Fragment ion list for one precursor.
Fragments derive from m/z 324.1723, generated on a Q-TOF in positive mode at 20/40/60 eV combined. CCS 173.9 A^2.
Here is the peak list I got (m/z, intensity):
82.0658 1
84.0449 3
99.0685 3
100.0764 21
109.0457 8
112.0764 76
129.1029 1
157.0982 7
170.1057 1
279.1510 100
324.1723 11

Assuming [M+H]+, what neutral mass results? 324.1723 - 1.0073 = 323.1650 Da.
28 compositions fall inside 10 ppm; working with C16H22FN3O3 (+1.6 ppm; RDBE 7).
Key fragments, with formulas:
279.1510 C15H20FN2O2+, loss of formamide (or NH3 + CO) (CH3NO)
157.0982 C7H13N2O2+, loss of C9H10FNO
112.0764 C6H10NO+, loss of C10H13FN2O2
109.0457 C7H6F+, loss of C9H17N3O3; fluorobenzyl
100.0764 C5H10NO+, loss of C11H13FN2O2; methylene-morpholinium
99.0685 C5H9NO+, loss of C11H14FN2O2
84.0449 C4H6NO+, loss of C12H17FN2O2
Annotation: CC1OCCN(CC(=O)N(C)Cc2ccc(F)cc2)C1C(N)=O, C16H22FN3O3
